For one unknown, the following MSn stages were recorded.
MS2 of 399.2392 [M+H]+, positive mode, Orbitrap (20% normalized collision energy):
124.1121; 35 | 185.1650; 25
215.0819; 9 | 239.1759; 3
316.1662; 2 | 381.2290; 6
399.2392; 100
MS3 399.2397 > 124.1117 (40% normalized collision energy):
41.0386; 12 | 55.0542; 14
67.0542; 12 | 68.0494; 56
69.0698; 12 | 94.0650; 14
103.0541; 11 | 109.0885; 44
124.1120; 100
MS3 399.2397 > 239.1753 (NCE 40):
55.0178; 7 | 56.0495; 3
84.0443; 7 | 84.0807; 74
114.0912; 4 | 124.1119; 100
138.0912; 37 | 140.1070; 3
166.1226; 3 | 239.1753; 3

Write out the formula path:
C22H31N4O3+ -(C14H17N3O3)-> C8H14N+
C22H31N4O3+ -(C9H8N2O)-> C13H23N2O2+
Formula: C22H30N4O3. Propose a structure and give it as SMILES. CC1(O)CCN(C2CCN(C(=O)CCNC(=O)c3cc4ccccc4[nH]3)CC2)C1.
